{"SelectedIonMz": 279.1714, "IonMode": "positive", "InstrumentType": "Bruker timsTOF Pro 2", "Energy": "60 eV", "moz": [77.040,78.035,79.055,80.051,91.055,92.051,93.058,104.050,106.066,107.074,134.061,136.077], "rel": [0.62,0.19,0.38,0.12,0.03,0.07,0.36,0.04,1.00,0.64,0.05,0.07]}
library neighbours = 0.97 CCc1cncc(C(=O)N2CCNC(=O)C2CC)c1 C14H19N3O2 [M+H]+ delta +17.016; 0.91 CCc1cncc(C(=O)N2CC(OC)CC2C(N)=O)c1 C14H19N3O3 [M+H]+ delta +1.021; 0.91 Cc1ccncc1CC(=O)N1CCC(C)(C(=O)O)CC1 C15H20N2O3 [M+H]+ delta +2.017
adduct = [M+H]+
candidate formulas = C12H23FN2O4 (-0.2 ppm), C8H22N8OS (+1.4 ppm), C13H27O4P (-2.1 ppm), C15H22N2O3 (+3.9 ppm); 13 CHNOPSFCl formulas within 10 ppm
formula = C15H22N2O3
fragments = 136.077 C8H10NO+; 107.074 C7H9N+; 106.066 C7H8N+; 93.058 C6H7N+; 80.051 C5H6N+; 79.055 C6H7+; 78.035 C5H4N+; 77.040 C6H5+
groups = amide, methoxy, pyridine, pyrrolidine
smiles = O(C)CC1CC(OC)CN1C(=O)c1cncc(CC)c1
